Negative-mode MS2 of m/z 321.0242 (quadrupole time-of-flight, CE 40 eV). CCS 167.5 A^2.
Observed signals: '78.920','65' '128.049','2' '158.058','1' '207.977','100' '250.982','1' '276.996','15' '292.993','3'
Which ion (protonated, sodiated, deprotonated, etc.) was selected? [M-H]-. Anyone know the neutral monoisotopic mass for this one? 322.0317. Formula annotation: C14H15BrN2O2. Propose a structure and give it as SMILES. Cc1ccc(Br)c2[nH]c(C(=O)NC3CCC3O)cc12. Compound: rac-7-bromo-N-[(1R,2R)-2-hydroxycyclobutyl]-4-methyl-1H-indole-2-carboxamide.
